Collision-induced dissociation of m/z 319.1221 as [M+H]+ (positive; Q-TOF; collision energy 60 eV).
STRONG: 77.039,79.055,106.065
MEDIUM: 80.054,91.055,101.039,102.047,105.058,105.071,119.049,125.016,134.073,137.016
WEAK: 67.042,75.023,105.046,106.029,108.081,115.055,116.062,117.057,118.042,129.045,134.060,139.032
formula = C17H19ClN2O2
fragments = 106.065 C7H8N+, 102.047 C8H6+, 101.039 C8H5+, 79.055 C6H7+, 77.039 C6H5+
diagnostic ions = 125.016 = chlorobenzyl, 91.055 = benzyl/tropylium, 77.039 = phenyl
smiles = COCC(NC(=O)c1[nH]ccc1C1CC1)c1cccc(Cl)c1
